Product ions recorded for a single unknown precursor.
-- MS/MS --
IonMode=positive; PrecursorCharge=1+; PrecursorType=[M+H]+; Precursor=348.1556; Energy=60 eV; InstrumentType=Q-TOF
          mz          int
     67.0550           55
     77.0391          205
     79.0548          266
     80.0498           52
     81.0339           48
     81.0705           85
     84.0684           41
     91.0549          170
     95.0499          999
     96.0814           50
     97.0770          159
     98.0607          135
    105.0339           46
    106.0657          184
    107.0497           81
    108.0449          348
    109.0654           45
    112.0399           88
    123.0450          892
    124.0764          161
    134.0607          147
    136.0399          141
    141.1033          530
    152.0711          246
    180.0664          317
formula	C17H21N3O5
smiles	O=C(CN1C(=O)C2C3CCC(O3)C2C1=O)N1CCN2C(=O)CCC2C1
name	4-(2-oxo-2-{6-oxo-octahydropyrrolo[1,2-a]pyrazin-2-yl}ethyl)-10-oxa-4-azatricyclo[5.2.1.0,2,6]decane-3,5-dione
